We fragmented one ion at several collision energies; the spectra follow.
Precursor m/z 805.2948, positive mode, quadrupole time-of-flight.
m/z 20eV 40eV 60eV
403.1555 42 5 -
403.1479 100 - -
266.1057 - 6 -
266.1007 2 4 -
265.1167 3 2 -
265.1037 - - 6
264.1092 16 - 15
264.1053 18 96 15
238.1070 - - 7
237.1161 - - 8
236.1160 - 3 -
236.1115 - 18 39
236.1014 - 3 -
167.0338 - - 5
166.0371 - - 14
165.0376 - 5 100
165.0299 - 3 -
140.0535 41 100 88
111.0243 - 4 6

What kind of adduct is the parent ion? [2M+H]+. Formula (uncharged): C21H26N2O2S2. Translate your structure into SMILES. CCCC(NC(=O)c1csc2c1CCCC2)C(=O)N1CCc2sccc2C1.
